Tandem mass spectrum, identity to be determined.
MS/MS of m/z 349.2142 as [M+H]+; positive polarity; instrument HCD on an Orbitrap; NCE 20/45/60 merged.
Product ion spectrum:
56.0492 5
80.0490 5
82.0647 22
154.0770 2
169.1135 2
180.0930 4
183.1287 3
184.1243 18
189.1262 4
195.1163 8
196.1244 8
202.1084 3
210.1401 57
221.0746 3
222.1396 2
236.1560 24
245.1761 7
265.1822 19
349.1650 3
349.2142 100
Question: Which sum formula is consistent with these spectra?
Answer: C17H25FN6O
Question: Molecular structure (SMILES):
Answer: Cc1nc(CN2CCN(c3nc(C(C)(C)C)nc(C)c3F)CC2)no1
